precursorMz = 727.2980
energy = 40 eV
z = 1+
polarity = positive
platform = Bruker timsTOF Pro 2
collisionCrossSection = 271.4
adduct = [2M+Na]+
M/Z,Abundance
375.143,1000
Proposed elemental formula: C19H20N4O3. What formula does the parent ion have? C38H40N8NaO6+. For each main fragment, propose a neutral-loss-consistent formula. 375.143 C19H20N4NaO3+.
